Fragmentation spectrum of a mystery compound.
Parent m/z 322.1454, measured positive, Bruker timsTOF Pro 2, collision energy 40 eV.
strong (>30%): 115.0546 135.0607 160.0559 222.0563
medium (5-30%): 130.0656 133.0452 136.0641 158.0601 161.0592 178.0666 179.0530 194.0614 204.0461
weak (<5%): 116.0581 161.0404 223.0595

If [M+H]+ is correct, the neutral compound is 322.1454 - 1.0073 = 321.1381 Da.
Accurate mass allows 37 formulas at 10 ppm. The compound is C17H20FNO4 (+1.5 ppm, 8 rings plus double bonds).
Interpretation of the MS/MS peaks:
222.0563 C11H9FNO3+, loss of C6H12O
178.0666 C10H9FNO+, loss of C7H12O3
160.0559 C10H7FN+, loss of C7H14O4
135.0607 C9H8F+, loss of C8H13NO4
115.0546 C9H7+, loss of C8H14FNO4
Bond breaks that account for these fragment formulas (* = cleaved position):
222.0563 *C(=O)N1CCc2cc(F)c(C(=O)O)cc2C1
Spectrum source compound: COC1(CC(=O)N2CCc3cc(F)c(C(=O)O)cc3C2)CCC1, C17H20FNO4.
